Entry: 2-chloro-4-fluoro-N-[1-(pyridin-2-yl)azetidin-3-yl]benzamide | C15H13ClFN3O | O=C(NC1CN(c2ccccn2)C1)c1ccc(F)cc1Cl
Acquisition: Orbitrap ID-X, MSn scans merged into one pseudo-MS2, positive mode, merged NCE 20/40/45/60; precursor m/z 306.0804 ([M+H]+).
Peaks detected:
strong (>30%): 306.080 [C15H14ClFN3O+] 133.076 [C8H9N2+] 156.985 [C7H3ClFO+]
medium (5-30%): 107.060 [C6H7N2+] 96.044 156.996 108.984 [C6H2Cl+] 78.034 [C5H4N+] 51.023
weak (<5%): 74.015 132.068 [C8H8N2+] 134.060 151.086 95.060 [C5H7N2+] 156.001 [C7H4ClFN+] 89.038 128.990 [C6H3ClF+] 116.049 [C8H6N+] 118.052 [C7H6N2+] 67.042 [C4H5N+]
